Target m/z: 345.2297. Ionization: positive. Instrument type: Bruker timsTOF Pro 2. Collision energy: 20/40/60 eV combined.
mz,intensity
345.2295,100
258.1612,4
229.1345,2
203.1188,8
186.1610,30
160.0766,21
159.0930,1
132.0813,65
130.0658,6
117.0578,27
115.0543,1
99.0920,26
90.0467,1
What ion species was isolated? [M+H]+
Formula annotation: C19H28N4O2
Which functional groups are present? amide, tertiary amine, pyridine, piperazine
Q: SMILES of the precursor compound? CC(C)NC(=O)CN1CCN(C(=O)C2CCCc3cccnc32)CC1
